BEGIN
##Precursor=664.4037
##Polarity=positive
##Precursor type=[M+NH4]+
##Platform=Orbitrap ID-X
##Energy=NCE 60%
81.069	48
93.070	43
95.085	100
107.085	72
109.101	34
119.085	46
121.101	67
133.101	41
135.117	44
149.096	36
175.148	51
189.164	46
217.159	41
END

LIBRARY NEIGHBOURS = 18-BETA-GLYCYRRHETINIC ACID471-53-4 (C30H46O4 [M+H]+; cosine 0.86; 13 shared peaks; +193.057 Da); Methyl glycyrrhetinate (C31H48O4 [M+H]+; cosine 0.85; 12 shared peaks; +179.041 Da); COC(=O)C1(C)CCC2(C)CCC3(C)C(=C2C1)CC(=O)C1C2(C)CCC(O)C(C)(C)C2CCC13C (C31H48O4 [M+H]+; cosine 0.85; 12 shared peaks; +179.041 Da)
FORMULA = C36H54O10
SMILES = O1C(OC2CCC3(C)C(CCC4(C)C3C(=O)C=C3C5CC(C)(C(=O)O)CCC5(C)CCC34C)C2(C)C)C(O)C(O)C(O)C1C(=O)O
NAME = Monoglucuronylglycyrrhetinic acid
REPORTED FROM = Glycyrrhiza uralensis, Glycyrrhiza inflata, Glycyrrhiza glabra
